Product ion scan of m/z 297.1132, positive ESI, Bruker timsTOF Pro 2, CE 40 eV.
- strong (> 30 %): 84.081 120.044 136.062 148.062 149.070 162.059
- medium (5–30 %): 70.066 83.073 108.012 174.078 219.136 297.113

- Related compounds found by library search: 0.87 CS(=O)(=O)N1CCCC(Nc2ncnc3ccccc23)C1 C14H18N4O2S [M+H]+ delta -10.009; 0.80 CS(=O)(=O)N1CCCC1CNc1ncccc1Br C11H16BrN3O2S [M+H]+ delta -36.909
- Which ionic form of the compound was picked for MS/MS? [M+H]+
- Possible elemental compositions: C11H16N6O2S (+1.3 ppm), C16H21FS2 (-3.2 ppm), C10H18ClF5N2 (-6.6 ppm); 38 CHNOPSFCl formulas within 10 ppm
- Predicted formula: C11H16N6O2S
- Fragment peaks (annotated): 162.059 C6H12NO2S+; 136.062 C5H6N5+; 84.081 C5H10N+
- Can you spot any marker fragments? 136.062 = protonated adenine; 70.066 = pyrrolinium (proline/pyrrolidine immonium)
- Substructures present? sulfonamide; pyrrolidine; imidazole; pyrimidine
- Structure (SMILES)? CS(=O)(=O)N1CCCC1CNc1ncnc2nc[nH]c12
